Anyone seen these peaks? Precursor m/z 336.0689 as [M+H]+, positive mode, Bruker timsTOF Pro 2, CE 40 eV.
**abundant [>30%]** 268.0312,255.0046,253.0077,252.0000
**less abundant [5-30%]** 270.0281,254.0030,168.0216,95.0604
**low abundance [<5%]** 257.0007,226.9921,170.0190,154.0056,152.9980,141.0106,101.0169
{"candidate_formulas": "C14H14ClN5OS (+2.6 ppm), C14H16F3NOS2 (-2.7 ppm), C15H13NO8 (-7.4 ppm); 87 CHNOPSFCl formulas within 10 ppm", "formula": "C14H14ClN5OS", "precursor_ion": "C14H15ClN5OS+", "fragments": "268.0312 C11H11ClN3OS+; 253.0077 C10H8ClN3OS+; 252.0000 C10H7ClN3OS+; 226.9921 C8H6ClN3OS+; 95.0604 C5H7N2+", "rdbe": "10", "smiles": "COc1ccc(Cl)cc1-c1nnc(SCCn2cccn2)[nH]1"}
